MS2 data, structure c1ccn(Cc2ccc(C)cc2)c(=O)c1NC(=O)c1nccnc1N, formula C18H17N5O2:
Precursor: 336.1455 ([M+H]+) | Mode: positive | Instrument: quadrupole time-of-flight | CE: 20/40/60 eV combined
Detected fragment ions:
77.0395  8; 79.0552  8; 103.0549  6; 105.0706  100; 232.0837  3; 336.1461  15
